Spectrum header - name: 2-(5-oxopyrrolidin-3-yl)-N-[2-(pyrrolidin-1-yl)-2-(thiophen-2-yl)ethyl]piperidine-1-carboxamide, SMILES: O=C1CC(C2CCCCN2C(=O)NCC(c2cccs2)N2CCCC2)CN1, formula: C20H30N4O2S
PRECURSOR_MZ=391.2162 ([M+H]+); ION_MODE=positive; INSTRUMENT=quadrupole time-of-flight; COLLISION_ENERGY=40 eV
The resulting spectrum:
84.0818(21); 112.0767(121); 126.0380(33); 150.0920(168); 152.0173(34); 152.1079(56); 169.1344(157); 195.1134(999)
